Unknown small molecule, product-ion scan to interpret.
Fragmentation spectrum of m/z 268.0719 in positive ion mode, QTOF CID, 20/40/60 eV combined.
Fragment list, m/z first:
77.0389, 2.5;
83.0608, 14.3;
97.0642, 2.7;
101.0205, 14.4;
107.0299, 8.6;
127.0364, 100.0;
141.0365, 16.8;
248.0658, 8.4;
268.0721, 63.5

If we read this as [M+H]+, the neutral should be 268.0719 - 1.0073 = 267.0646 Da.
Formula: C12H11F2N3S, +1.7 ppm, RDBE 8 (one of 28 candidates at 10 ppm).
Major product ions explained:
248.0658 C12H11FN3S+, loss of hydrogen fluoride (FH)
141.0365 C5H7N3S+, loss of C7H5F2
127.0364 C7H5F2+, loss of C5H7N3S
107.0299 C7H4F+, loss of C5H8FN3S
ID: Cc1cc(N)nc(SCc2cccc(F)c2F)n1  FORMULA: C12H11F2N3S
